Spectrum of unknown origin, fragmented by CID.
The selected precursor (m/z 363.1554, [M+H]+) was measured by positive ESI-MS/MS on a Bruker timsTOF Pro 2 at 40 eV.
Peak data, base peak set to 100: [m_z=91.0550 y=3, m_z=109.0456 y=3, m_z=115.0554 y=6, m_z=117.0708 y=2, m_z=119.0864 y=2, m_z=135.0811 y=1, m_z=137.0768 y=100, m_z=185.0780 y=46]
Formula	C16H24F2N2O3S
Smiles	CCNS(=O)(=O)C1CCN(Cc2cc(C)c(C)cc2OC(F)F)C1
